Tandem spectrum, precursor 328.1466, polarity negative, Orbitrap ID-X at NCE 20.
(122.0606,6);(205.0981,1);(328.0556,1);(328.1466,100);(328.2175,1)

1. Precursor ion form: [M-H]-
2. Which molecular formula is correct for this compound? C18H20FN3O2
3. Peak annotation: 122.0606 C7H8NO-
4. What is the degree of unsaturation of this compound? 10
5. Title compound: 6-ethyl-N-[1-(2-fluorophenyl)pyrrolidin-3-yl]-2-oxo-1,2-dihydropyridine-4-carboxamide
6. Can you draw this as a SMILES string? CCc1cc(C(=O)NC2CCN(c3ccccc3F)C2)cc(=O)[nH]1
